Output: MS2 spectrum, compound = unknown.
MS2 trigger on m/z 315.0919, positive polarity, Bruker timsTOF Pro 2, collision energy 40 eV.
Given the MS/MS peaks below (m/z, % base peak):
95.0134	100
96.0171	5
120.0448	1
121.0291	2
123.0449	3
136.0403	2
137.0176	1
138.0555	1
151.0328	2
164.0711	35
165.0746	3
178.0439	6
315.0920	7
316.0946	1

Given [M+H]+, one obtains M = 315.0919 - 1.0073 = 314.0846 Da.
Elemental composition C15H14N4O2S (+2.8 ppm, RDBE 11), picked from 65 formulas within 10 ppm.
Sub-formulas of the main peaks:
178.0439 C8H8N3S+, loss of C7H7NO2
164.0711 C9H10NO2+, loss of C6H5N3S
95.0134 C5H3O2+, loss of C10H12N4S
Parts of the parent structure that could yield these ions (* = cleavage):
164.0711 *CCN(CC*)C(=O)c1ccoc1
95.0134 *C(=O)c1ccoc1
The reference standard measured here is 1-(furan-3-carbonyl)-4-{[1,3]thiazolo[5,4-b]pyridin-2-yl}piperazine, C15H14N4O2S, O=C(c1ccoc1)N1CCN(c2nc3cccnc3s2)CC1.
